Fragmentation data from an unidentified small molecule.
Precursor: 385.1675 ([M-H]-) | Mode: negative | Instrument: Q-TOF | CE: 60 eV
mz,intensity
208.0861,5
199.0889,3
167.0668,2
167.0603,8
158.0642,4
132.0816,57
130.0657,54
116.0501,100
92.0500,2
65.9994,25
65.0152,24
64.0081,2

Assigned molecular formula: C23H22N4O2. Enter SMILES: CC1Cc2ccccc2N1C(=O)c1cc(C(=O)N2c3ccccc3CC2C)[nH]n1.
